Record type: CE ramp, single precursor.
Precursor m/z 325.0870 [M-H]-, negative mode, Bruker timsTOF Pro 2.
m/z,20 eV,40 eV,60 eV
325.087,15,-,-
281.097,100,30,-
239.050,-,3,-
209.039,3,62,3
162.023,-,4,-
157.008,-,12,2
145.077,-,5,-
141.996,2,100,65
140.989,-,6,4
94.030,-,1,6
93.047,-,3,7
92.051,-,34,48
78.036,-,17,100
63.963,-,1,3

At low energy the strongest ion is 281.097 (C13H17N2O3S-), but at high energy 78.036 (C5H4N-) outgrows it.
1. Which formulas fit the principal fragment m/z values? 281.097 C13H17N2O3S-; 209.039 C9H9N2O2S-; 157.008 C5H5N2O2S-; 141.996 C5H4NO2S-; 92.051 C6H6N-; 78.036 C5H4N-
2. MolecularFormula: C14H18N2O5S
3. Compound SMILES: C=CCC1(NS(=O)(=O)c2ccc(C(=O)O)nc2)CCOCC1
